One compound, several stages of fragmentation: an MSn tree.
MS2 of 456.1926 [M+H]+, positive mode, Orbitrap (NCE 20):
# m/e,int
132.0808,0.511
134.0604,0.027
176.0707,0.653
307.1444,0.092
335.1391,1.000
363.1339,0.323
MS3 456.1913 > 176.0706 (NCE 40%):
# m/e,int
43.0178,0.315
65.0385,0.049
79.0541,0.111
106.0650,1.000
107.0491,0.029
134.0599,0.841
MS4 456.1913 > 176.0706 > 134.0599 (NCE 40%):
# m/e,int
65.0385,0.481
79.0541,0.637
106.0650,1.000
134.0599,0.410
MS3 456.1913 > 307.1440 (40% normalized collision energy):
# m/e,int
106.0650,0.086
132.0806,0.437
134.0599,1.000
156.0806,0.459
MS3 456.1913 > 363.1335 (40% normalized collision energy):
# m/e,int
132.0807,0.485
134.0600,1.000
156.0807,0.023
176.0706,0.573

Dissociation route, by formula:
C27H26N3O4+ -(C17H16N2O2)-> C10H10NO2+ -(C2H2O)-> C8H8NO+
C27H26N3O4+ -(C8H7NO2)-> C19H19N2O2+
C27H26N3O4+ -(C6H7N)-> C21H19N2O4+
From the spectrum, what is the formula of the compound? C27H25N3O4. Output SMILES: CC(=O)N1CC(C(=O)N2c3ccccc3CCC2C(=O)Nc2ccccc2)Oc2ccccc21.
